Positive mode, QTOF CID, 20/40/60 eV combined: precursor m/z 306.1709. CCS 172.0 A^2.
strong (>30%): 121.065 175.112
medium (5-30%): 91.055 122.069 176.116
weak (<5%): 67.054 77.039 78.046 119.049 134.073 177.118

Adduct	[M+H]+
Neutral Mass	305.1627
Precursor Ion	C17H24NO4+
Fragments	175.112 C12H15O+; 134.073 C9H10O+; 121.065 C8H9O+; 91.055 C7H7+
Diagnostic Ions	77.039 = phenyl
Formula	C17H23NO4
Rdbe	7
Groups	ester; amide; methoxy; benzene ring
Smiles	COC(=O)C(C)NC(=O)C1(c2ccc(OC)cc2)CCCC1
